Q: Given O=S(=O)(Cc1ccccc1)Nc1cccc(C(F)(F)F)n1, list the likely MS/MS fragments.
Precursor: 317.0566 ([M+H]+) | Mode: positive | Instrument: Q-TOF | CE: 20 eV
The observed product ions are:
# 30-100%
91.055 [C7H7+]; 253.095
# 5-30%
175.048
# 0-5%
317.056 [C13H12F3N2O2S+]
